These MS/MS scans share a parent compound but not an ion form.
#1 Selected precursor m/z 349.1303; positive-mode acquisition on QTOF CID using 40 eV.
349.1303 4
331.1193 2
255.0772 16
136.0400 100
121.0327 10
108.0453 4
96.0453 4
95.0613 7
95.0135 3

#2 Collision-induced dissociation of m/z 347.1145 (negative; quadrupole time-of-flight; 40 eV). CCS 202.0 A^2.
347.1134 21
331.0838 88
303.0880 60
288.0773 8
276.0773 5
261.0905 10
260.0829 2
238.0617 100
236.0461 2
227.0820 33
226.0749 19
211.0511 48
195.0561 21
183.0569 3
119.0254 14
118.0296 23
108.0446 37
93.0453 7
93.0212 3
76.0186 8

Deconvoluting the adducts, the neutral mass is 348.1230 from 349.1303 as [M+H]+; 348.1218 from 347.1145 as [M-H]-.
Formula	C19H16N4O3
Fragments	from the [M+H]+ precursor, 255.0772 C14H11N2O3+, 136.0400 C7H6NO2+, 108.0453 C6H6NO+, 96.0453 C5H6NO+, 95.0613 C5H7N2+
Smiles	c1nc(OC)ccc1C(=O)Nc1ccc(C(=O)Nc2cccnc2)cc1
